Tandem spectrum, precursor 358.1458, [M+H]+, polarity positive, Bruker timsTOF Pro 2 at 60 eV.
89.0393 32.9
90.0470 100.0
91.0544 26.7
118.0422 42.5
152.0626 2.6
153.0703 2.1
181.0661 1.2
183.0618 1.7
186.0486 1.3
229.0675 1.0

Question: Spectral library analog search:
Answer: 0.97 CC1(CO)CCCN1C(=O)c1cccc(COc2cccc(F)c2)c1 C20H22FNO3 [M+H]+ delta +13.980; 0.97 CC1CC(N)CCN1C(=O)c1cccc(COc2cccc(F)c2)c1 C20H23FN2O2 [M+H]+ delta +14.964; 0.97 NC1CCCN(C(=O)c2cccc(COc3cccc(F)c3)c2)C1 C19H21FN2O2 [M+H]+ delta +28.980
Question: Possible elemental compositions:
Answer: C20H20FNO4 (+2.5 ppm), C18H17F2N5O (-4.5 ppm), C23H19NO3 (+5.7 ppm), C17H20N5O2P (+8.6 ppm), C18H28ClNS2 (+9.4 ppm); 69 CHNOPSFCl formulas within 10 ppm
Question: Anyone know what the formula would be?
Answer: C20H20FNO4
Question: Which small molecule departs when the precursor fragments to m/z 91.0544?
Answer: C13H14FNO4
Question: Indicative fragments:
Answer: 91.0544 = benzyl/tropylium
Question: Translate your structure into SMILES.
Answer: O=C(O)C1CCN(C(=O)c2cccc(COc3cccc(F)c3)c2)CC1
